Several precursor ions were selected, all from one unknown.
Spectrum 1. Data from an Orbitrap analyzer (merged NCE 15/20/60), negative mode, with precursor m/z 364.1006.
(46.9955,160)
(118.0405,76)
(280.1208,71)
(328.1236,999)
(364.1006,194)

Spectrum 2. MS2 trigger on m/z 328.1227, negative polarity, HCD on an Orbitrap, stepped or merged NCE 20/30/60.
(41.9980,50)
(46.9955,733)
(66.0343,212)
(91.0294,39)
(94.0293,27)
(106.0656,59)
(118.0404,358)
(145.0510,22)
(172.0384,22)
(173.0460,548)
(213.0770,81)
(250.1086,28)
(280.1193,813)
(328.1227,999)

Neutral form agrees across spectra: 329.1312 from 364.1006 as [M+Cl]-, 329.1300 from 328.1227 as [M-H]-.
Question: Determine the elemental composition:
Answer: C16H19N5OS
Question: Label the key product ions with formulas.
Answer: from the [M+Cl]- precursor, 328.1236 C16H18N5OS-; 280.1208 C15H14N5O-; 118.0405 C6H4N3-; 46.9955 CH3S-
Question: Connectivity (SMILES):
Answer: CSCCC(C(=O)NCc1nnc2ccccn12)n1cccc1
Question: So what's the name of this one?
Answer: 4-(methylsulfanyl)-2-(1H-pyrrol-1-yl)-N-([1,2,4]triazolo[4,3-a]pyridin-3-ylmethyl)butanamide
